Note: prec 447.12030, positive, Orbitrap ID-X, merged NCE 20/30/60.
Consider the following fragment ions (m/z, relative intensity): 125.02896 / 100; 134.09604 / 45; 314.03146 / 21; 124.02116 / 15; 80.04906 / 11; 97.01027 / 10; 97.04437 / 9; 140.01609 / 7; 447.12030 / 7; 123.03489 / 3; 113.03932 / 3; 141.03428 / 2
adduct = [M+H]+
formula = C22H23FN2O3S2
groups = methoxy; tertiary amine; sulfonamide; benzene ring; thiophene; aryl fluoride
smiles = COc1ccc(F)cc1S(=O)(=O)NCC(c1cccs1)N1CCc2ccccc2C1
